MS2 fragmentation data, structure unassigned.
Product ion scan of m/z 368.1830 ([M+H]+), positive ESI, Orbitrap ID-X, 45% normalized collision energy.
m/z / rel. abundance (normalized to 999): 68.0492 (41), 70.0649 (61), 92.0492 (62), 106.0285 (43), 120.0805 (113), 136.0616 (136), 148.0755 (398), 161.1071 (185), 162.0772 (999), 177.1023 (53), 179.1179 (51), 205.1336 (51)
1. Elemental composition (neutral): C18H21N7O2
2. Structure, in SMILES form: O=C(C(C)n1cnc2c(N)ncnc21)N(C)C1CCOC1c1cccnc1
